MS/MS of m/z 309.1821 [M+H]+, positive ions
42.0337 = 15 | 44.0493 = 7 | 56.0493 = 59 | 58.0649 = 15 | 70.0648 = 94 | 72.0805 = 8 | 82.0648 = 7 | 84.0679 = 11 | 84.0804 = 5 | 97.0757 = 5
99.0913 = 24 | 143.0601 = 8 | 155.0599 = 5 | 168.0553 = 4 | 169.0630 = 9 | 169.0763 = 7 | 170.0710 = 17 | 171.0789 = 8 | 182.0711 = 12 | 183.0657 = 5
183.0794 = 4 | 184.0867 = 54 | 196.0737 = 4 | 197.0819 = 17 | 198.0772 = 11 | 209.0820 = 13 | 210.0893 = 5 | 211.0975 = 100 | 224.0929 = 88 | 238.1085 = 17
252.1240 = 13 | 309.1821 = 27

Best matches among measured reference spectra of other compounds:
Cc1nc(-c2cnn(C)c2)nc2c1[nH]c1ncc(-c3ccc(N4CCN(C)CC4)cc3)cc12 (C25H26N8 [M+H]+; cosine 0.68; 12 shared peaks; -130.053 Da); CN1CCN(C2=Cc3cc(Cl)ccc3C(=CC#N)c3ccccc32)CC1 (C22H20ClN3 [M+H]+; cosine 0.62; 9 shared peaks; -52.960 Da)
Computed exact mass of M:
308.1749
Formula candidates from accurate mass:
C17H20N6 (-0.4 ppm), C9H24N8O2S (+1.7 ppm), C16H30ClFS (+2.4 ppm), C14H29FN2S2 (-2.6 ppm), C16H24N2O4 (+3.9 ppm); 13 CHNOPSFCl formulas within 5 ppm
Chemical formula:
C17H20N6
What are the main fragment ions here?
224.0929 C12H10N5+; 211.0975 C12H11N4+; 99.0913 C5H11N2+; 70.0648 C4H8N+; 56.0493 C3H6N+
Which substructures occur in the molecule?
tertiary amine; aniline nitrogen; benzene ring; piperazine
Translate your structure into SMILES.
CN1CCN(c2cc3c(nn2)N2CCN3c3ccccc32)CC1
MS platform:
Orbitrap ID-X
Which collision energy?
NCE 60
